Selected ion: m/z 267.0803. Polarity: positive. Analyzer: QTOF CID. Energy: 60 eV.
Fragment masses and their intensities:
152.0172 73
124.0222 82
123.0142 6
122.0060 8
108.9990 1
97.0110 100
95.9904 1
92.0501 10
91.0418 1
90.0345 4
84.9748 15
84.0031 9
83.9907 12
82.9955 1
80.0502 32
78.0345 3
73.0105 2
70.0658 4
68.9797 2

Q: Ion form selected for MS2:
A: [M+H]+
Q: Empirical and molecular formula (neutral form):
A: C12H14N2O3S
Q: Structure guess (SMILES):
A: O=C(O)C1CCCN1C(=O)c1csc(C2CC2)n1
